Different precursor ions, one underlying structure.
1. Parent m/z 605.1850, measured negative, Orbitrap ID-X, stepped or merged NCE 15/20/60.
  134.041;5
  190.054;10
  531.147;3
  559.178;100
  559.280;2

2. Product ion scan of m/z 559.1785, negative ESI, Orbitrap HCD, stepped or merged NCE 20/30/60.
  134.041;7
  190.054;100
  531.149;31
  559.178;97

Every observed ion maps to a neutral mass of 560.1868 from 605.1850 as [M+HCOO]-; 560.1858 from 559.1785 as [M-H]-.
Provide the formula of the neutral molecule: C30H26F2N4O5. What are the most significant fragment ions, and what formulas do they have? from the [M-H]- precursor, 531.149 C28H21F2N4O5-. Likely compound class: Benzenoids > Benzene and substituted derivatives > Anilides. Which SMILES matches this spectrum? CCOc1cn(-c2ccc(F)cc2C)nc1C(=O)Nc1ccc(Oc2ccnc3cc(OC)c(OC)cc23)c(F)c1.
